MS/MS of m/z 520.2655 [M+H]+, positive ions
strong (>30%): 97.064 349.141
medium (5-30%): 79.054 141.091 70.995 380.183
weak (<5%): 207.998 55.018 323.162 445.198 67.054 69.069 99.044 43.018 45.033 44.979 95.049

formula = C27H33N7O4
fragments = 445.198 C24H25N6O3+, 380.183 C19H22N7O2+, 349.141 C18H17N6O2+, 323.162 C17H19N6O+, 141.091 C8H13O2+, 97.064 C6H9O+, 79.054 C6H7+, 55.018 C3H3O+
class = N-phenylureas
groups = urea, benzene ring, morpholine, pyrazole, pyrimidine
smiles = CNC(=O)Nc1ccc(-c2nc(N3CC4CCC(C3)O4)c3cnn(C4CCC5(CC4)OCCO5)c3n2)cc1
instrument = Orbitrap ID-X
collision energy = 60% (normalized)
